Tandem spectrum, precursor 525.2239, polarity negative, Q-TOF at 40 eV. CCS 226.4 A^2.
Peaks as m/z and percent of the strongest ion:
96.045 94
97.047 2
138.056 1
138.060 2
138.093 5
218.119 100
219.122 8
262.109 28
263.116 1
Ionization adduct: [2M-H]-. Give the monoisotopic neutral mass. 263.1158. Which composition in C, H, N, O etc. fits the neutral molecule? C14H17NO4. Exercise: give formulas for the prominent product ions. 262.109 C14H16NO4-; 218.119 C13H16NO2-; 96.045 C5H6NO-. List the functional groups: carboxylic acid; amide; furan. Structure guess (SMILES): O=C(CC1CC=CCC1)NCc1ccc(C(=O)O)o1.
